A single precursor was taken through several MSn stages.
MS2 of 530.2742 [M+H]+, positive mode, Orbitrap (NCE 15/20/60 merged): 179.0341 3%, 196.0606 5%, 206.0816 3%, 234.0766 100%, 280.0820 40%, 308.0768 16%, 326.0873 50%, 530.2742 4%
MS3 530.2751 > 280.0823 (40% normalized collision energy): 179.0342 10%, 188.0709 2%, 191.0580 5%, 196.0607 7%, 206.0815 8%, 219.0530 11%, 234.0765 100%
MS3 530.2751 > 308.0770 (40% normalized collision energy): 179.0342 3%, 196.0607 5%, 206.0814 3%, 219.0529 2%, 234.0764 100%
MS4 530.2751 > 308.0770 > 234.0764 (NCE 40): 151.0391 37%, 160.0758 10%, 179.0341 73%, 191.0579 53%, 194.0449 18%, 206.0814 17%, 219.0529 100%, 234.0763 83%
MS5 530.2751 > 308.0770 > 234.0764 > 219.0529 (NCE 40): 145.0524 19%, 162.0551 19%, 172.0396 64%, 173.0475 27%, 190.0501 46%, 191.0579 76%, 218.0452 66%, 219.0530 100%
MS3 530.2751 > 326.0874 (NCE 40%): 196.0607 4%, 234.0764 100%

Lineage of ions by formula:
C29H40NO8+ -(C16H26O2)-> C13H14NO6+
C29H40NO8+ -(C15H26O)-> C14H14NO7+ -(C2H2O3)-> C12H12NO4+ -(CH3)-> C11H9NO4+
C29H40NO8+ -(C15H24)-> C14H16NO8+
What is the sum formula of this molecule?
C29H39NO8
Which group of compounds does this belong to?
Organic acids and derivatives > Carboxylic acids and derivatives > Amino acids, peptides, and analogues
In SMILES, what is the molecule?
COc1cc2c(c(O)c1OCC=C(C)CCC=C(C)CCC=C(C)C)CN(C(CCC(=O)O)C(=O)O)C2=O
